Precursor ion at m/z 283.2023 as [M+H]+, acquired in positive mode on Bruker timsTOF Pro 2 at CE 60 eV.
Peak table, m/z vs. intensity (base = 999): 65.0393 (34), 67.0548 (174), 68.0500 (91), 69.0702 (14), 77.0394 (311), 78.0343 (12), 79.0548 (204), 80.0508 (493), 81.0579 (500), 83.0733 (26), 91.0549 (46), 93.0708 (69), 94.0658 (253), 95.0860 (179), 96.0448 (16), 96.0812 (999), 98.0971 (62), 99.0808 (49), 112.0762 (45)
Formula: C15H26N2O3
Smiles: COCC1(O)CCN(C(=O)NCC2=CCCCC2)CC1
Name: N-[(cyclohex-1-en-1-yl)methyl]-4-hydroxy-4-(methoxymethyl)piperidine-1-carboxamide
